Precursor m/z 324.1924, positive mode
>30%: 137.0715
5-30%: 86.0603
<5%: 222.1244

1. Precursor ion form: [M+H]+
2. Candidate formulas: C16H25N3O4 (+1.9 ppm), C17H21N7 (-2.2 ppm), C19H24F3N (-3.0 ppm); 23 CHNOPSFCl formulas within 10 ppm
3. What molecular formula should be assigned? C16H25N3O4
4. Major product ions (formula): 222.1244 C11H16N3O2+; 137.0715 C7H9N2O+; 86.0603 C4H8NO+
5. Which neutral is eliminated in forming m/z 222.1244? C5H10O2
6. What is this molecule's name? 4-[1-tert-butyl-5-(propan-2-yl)-1H-pyrazole-3-carbonyl]morpholine-3-carboxylic acid
7. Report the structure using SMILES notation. CC(C)c1cc(C(=O)N2CCOCC2C(=O)O)nn1C(C)(C)C
8. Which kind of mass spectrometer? Bruker timsTOF Pro 2
9. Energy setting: 40 eV
10. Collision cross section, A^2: 179.7
